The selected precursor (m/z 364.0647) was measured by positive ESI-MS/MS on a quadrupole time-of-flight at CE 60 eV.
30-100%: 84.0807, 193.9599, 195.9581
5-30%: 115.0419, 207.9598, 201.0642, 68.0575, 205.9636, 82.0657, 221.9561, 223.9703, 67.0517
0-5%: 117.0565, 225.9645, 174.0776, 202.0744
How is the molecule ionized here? [M+H]+. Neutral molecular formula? C16H18BrN3O2. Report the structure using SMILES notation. CN(C(=O)c1cc(=O)[nH]c2c(Br)cccc12)C1CCNCC1. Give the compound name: 8-bromo-N-methyl-2-oxo-N-(piperidin-4-yl)-1,2-dihydroquinoline-4-carboxamide.
